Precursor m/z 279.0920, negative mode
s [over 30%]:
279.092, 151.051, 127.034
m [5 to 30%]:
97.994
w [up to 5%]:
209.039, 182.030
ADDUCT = [M-H]-
FORMULA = C12H16N4O2S
FRAGMENTS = 151.051 C7H7N2O2-, 127.034 C5H7N2S-, 97.994 C3H2N2S-
SMILES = CCNc1ncc(C(=O)N2CC3CC2(C(N)=O)C3)s1
INSTRUMENT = Bruker timsTOF Pro 2
COLLISION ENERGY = 20 eV
CCS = 166.4
